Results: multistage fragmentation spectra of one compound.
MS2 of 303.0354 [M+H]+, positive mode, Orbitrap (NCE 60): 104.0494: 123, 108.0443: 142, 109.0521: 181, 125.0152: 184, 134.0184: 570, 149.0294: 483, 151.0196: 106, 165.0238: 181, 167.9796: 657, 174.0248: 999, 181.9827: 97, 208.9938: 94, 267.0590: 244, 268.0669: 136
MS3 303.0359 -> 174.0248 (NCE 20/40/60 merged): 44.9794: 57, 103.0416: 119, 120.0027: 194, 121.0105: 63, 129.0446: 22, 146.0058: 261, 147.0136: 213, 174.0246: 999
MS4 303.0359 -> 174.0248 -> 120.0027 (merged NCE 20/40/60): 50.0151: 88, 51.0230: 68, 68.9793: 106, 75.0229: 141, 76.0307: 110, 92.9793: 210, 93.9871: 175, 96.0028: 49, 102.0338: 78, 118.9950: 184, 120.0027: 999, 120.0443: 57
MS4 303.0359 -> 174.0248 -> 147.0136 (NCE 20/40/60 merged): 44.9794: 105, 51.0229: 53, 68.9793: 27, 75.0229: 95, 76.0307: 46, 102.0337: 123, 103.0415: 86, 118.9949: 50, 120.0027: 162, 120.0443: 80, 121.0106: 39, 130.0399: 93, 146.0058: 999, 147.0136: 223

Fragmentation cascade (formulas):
C15H12ClN2OS+ -(C6H6ClO)-> C9H6N2S+ -(C2H2N2)-> C7H4S+
C15H12ClN2OS+ -(C6H6ClO)-> C9H6N2S+ -(CHN)-> C8H5NS+
What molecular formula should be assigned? C15H11ClN2OS. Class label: Aniline and substituted anilines. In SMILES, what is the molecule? Oc1ccc(Nc2nc(-c3ccc(Cl)cc3)cs2)cc1. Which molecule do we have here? SKI II.
